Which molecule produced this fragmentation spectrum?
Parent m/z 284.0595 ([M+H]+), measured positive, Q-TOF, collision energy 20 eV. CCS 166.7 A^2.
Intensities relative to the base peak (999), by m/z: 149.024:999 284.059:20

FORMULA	C12H13NO5S
SMILES	O=C(O)c1cccc(C(=O)NC2CCS(=O)(=O)C2)c1
NAME	3-[(1,1-dioxo-1lambda6-thiolan-3-yl)carbamoyl]benzoic acid
